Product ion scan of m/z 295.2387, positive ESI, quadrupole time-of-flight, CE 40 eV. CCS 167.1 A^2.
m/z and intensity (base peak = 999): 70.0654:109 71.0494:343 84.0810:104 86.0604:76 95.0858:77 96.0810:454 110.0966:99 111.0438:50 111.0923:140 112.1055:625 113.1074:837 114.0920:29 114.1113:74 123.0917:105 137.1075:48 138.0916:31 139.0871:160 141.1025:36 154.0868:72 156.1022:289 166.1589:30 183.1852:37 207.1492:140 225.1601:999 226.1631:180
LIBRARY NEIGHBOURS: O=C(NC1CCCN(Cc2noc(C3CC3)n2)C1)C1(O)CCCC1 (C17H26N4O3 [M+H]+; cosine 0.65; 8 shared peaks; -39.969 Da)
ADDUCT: [M+H]+
NEUTRAL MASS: 294.2307
FORMULA: C17H30N2O2
FRAGMENTS: 225.1601 C12H21N2O2+, 156.1022 C8H14NO2+, 113.1074 C6H13N2+, 96.0810 C6H10N+, 71.0494 C4H7O+
DIAGNOSTIC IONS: 70.0654 = pyrrolinium (proline/pyrrolidine immonium)
SMILES: CC(C)C1CC(N2CCCC2)CN1C(=O)CC1CCCO1
NAME: 2-(oxolan-2-yl)-1-[5'-(propan-2-yl)-[1,3'-bipyrrolidin]-1'-yl]ethan-1-one
